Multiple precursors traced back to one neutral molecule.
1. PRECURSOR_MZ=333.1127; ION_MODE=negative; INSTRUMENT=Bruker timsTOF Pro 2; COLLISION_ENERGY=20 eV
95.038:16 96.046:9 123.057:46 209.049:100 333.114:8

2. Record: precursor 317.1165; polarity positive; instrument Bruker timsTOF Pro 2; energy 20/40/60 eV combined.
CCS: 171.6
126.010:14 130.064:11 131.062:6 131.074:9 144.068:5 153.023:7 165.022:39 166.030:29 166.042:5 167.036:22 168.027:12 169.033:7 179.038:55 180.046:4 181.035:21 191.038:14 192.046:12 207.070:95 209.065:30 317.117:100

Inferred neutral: 334.1200 from 333.1127 as [M-H]-, 334.1198 from 317.1165 as [M+H-H2O]+
1. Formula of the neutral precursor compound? C16H19ClN4O2
2. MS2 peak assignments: from the [M+H-H2O]+ precursor, 207.070 C11H12ClN2+; 191.038 C10H8ClN2+; 179.038 C9H8ClN2+; 165.022 C8H6ClN2+; 126.010 C6H5ClN+
3. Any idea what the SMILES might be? CCCNc1ccc(Cl)cc1NC(=O)Cn1nc(C)ccc1=O
